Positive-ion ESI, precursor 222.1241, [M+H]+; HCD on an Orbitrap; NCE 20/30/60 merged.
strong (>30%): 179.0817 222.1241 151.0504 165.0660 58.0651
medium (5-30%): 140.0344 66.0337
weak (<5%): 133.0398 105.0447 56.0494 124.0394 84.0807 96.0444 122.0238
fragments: 179.0817 C9H11N2O2+; 165.0660 C8H9N2O2+; 151.0504 C7H7N2O2+; 133.0398 C7H5N2O+; 105.0447 C6H5N2+; 66.0337 C4H4N+; 58.0651 C3H8N+; 56.0494 C3H6N+
formula: C11H15N3O2
groups: carboxylic acid; secondary amine; aniline nitrogen; pyridine
smiles: O=C(O)c1ccnc(N2CCCNCC2)c1
